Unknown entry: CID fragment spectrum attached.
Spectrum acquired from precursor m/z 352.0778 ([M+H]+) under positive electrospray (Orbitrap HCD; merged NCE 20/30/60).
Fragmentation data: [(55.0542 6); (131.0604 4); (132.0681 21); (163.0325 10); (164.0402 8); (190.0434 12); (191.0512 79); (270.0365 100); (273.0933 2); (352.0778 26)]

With [M+H]+ as the ion type, we get M = 352.0778 - 1.0073 = 351.0705.
A 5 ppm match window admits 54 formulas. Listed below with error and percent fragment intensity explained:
C16H10FN7S +0.8 ppm, 99%
C9H18N7O2PS2 +1.2 ppm, 99%
C15H17N3O3S2 -1.7 ppm, 100%
Checked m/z 273.0933 again - fits C14H15N3OS+ under C15H17N3O3S2, nothing fits under C16H10FN7S.
Consensus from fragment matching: C15H17N3O3S2 (-1.7 ppm error, RDBE 9).
Fragment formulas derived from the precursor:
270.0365 C10H12N3O2S2+, loss of C5H6O
191.0512 C9H9N3S+, loss of C6H9O3S
190.0434 C9H8N3S+, loss of C6H10O3S
164.0402 C8H8N2S+, loss of C7H10NO3S
163.0325 C8H7N2S+, loss of C7H11NO3S
What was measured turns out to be C=CCCC(=O)Nc1nc(-c2ccc(NS(C)(=O)=O)cc2)cs1, i.e. C15H17N3O3S2.
